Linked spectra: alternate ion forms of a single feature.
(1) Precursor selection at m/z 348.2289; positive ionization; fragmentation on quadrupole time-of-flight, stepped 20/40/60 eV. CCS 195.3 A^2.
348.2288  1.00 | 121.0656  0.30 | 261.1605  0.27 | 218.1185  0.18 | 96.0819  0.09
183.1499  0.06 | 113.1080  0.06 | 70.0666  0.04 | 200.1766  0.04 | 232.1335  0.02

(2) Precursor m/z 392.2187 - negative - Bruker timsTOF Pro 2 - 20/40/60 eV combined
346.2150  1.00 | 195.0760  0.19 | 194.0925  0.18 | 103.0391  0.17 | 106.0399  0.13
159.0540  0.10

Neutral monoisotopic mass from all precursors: 347.2216 from 348.2289 as [M+H]+; 347.2205 from 392.2187 as [M+HCOO]-.
Q: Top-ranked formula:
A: C19H29N3O3
Q: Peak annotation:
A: from the [M+H]+ precursor, 261.1605 C15H21N2O2+, 218.1185 C13H16NO2+, 183.1499 C10H19N2O+, 121.0656 C8H9O+, 96.0819 C6H10N+
Q: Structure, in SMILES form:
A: C1CN(CC(=O)NC(C)C)CCC1NC(=O)Cc1ccc(OC)cc1
Q: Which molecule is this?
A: 2-{4-[2-(4-methoxyphenyl)acetamido]piperidin-1-yl}-N-(propan-2-yl)acetamide
